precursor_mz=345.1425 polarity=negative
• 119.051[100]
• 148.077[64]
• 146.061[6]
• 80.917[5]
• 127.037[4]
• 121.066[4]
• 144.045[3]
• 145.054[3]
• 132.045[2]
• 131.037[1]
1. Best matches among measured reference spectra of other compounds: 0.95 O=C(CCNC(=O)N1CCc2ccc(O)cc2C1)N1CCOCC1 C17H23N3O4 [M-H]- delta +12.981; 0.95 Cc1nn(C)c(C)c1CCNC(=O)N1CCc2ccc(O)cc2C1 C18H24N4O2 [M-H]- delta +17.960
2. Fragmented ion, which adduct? [M-H]-
3. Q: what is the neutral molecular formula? C19H20F2N2O2
4. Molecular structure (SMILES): CC(Cc1c(F)cccc1F)NC(=O)N1CCc2ccc(O)cc2C1
5. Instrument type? Bruker timsTOF Pro 2
6. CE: 60 eV
7. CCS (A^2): 173.6
